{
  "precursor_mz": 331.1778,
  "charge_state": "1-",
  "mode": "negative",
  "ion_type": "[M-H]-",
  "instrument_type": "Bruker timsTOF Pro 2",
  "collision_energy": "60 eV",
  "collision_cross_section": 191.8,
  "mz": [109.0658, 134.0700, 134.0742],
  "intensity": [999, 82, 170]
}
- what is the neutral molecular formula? C17H24N4O3
- Precursor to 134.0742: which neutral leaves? C10H15NO3
- Canonical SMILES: CCc1oc(C(=O)N(C)CC2OCCC2c2nc(C)n[nH]2)cc1C
